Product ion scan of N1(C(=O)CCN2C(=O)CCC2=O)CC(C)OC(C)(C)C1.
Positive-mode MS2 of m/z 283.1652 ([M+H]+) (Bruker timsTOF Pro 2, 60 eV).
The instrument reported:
70.065=16% "C4H8N+";72.045=15% "C3H6NO+";72.080=5% "C4H10N+";73.065=6% "C4H9O+";81.071=9% "C6H9+";82.065=19% "C5H8N+";84.044=74% "C4H6NO+";84.081=27% "C5H10N+";95.086=19% "C7H11+";96.081=4% "C6H10N+";98.060=19% "C5H8NO+";100.040=50% "C4H6NO2+";112.040=20% "C5H6NO2+";112.113=100% "C7H14N+";126.055=25% "C6H8NO2+";130.122=7% "C7H16NO+"
Ion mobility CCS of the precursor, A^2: 166.6
